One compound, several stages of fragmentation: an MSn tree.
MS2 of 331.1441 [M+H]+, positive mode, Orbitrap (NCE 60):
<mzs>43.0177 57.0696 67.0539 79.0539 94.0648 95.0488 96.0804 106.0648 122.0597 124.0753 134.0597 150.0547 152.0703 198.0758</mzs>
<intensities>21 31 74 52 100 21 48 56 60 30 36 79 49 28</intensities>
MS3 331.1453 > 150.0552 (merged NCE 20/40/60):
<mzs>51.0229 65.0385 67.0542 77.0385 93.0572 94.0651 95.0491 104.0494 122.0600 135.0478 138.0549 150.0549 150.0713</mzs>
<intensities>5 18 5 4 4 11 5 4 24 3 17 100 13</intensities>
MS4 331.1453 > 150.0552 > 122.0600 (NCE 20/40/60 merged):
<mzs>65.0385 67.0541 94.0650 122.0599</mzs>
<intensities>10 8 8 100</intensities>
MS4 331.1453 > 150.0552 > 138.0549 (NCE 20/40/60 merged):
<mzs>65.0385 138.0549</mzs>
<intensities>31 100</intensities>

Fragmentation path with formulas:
C18H20FN2O3+ -(C10H12FNO)-> C8H8NO2+ -(CO)-> C7H8NO+
C18H20FN2O3+ -(C10H12FNO)-> C8H8NO2+ -(C)-> C7H8NO2+
Formula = C18H19FN2O3
Smiles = O=C(c1coc(C2CCOCC2)n1)N1CCCc2ccc(F)cc21
